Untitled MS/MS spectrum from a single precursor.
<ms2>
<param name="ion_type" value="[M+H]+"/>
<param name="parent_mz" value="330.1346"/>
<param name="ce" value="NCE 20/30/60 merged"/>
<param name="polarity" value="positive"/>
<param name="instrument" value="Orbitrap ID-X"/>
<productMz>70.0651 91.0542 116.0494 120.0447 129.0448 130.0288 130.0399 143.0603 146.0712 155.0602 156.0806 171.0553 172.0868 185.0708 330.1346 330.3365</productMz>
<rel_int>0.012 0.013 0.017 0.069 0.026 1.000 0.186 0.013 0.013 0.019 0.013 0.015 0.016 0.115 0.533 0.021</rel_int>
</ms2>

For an [M+H]+ ion, the uncharged species has mass 330.1346 - 1.0073 = 329.1273 Da.
21 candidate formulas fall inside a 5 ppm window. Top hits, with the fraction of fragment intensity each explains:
C19H15N5O -1.0 ppm, 100%
C11H17ClFN9 -1.9 ppm, 99%
C16H16FN5O2 -4.5 ppm, 100%
Fragment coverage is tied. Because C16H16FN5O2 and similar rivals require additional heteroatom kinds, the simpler C19H15N5O is chosen (-1.0 ppm; RDBE 15).
Diagnostic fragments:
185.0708 C11H9N2O+, loss of C8H7N3
130.0288 C8H4NO+, loss of C11H12N4
120.0447 C7H6NO+, loss of C12H10N4
Record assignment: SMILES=N#Cc1cccc(C(=O)N2CC(n3cc(-c4ccccc4)nn3)C2)c1; formula=C19H15N5O
